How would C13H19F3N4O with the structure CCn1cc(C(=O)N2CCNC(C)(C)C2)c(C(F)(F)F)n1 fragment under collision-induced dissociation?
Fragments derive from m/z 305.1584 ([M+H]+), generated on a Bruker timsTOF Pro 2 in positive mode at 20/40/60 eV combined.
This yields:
M, 5–30 %:
120.0197 / 143.0055 [C5HF2N2O+] / 148.0509 [C7H6N3O+]
S, > 30 %:
163.0118 [C5H2F3N2O+] / 191.0432 [C7H6F3N2O+] / 234.0852 [C9H11F3N3O+] / 288.1322 [C13H17F3N3O+] / 305.1586 [C13H20F3N4O+]
